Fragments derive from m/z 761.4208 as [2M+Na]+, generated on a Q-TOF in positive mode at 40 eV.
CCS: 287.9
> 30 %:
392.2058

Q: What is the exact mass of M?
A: 369.2165
Q: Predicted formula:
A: C20H27N5O2
Q: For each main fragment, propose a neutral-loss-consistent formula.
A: 392.2058 C20H27N5NaO2+
